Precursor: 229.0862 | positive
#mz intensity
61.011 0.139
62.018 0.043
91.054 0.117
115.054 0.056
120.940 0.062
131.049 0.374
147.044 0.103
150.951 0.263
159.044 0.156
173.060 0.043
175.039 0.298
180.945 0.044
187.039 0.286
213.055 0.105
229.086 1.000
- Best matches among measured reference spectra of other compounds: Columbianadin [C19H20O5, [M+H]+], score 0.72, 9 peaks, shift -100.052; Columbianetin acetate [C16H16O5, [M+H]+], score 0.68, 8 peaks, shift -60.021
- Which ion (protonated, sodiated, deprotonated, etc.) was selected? [M+H-H2O]+
- Proposed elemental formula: C14H14O4
- Motif-indicating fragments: 91.054 = benzyl/tropylium
- Superclass/class: Coumarins and derivatives / Pyranocoumarins
- Moieties: alcohol; benzene ring
- Compound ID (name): Decursinol
- Annotated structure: CC1(C)Oc2cc3oc(=O)ccc3cc2CC1O
- Which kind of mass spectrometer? Orbitrap ID-X
- Collision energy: stepped or merged NCE 20/45/60
